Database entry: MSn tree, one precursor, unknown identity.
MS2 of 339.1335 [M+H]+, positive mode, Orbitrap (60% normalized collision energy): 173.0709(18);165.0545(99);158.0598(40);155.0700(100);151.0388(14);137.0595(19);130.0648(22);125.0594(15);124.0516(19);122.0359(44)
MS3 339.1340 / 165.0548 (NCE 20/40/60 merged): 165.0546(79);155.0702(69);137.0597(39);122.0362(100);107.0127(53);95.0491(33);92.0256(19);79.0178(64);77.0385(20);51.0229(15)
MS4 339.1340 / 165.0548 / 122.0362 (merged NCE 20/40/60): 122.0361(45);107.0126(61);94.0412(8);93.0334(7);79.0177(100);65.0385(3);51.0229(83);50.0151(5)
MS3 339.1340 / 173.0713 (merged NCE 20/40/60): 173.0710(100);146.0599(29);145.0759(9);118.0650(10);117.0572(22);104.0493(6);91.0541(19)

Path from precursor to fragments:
C19H19N2O4+, minus C10H10N2O gives C9H9O3+, minus C2H3O gives C7H6O2+
C19H19N2O4+, minus C9H10O3 gives C10H9N2O+
Q: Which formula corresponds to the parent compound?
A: C19H18N2O4
Q: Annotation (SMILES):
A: COc1cc(OC)cc(C(=O)NCc2cncc(-c3ccco3)c2)c1
